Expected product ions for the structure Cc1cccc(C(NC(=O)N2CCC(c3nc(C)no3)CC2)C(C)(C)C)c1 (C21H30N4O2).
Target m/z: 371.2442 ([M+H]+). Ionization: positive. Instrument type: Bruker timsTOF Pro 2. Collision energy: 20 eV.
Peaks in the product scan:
strong (>30%): 161.1335 [C12H17+] 168.1138 [C8H14N3O+] 194.0932 [C9H12N3O2+] 211.1198 [C9H15N4O2+]
medium (5-30%): 105.0709 [C8H9+] 119.0865 371.2455 [C21H31N4O2+]
